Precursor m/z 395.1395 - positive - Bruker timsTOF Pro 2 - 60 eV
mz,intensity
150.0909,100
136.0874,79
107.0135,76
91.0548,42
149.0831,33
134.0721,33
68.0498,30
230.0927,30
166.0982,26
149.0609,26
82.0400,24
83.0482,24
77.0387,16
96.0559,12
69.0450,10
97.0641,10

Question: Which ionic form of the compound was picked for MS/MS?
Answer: [M+H]+
Question: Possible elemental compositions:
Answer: C9H22Cl2F2N10O (-0.2 ppm), C17H20ClFN6O2 (+0.5 ppm), C25H18N2O3 (+1.2 ppm), C17H22N4O5S (+2.9 ppm), C13H26Cl2F2N4O3 (-7.1 ppm); 156 CHNOPSFCl formulas within 10 ppm
Question: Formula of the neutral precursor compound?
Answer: C17H22N4O5S
Question: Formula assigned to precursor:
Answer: C17H23N4O5S+
Question: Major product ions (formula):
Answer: 136.0874 C7H10N3+; 107.0135 C6H3O2+; 91.0548 C7H7+
Question: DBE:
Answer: 9
Question: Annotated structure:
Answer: COCc1nc2n(n1)CCCC2NS(=O)(=O)c1ccc2c(c1)OCCCO2
